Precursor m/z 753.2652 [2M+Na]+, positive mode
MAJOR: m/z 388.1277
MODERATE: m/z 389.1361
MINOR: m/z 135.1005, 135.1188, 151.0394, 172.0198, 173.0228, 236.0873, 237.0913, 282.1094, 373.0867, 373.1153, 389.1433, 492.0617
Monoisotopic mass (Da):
365.1376
Chemical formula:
C20H19N3O4
Compound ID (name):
4-methoxy-3-[3-(5-methyl-1,3,4-oxadiazol-2-yl)-1,2,3,4-tetrahydroisoquinoline-2-carbonyl]phenol
Resolved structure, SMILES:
COc1ccc(O)cc1C(=O)N1Cc2ccccc2CC1c1nnc(C)o1
Instrument:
Bruker timsTOF Pro 2
Energy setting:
60 eV
Collision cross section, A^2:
269.7
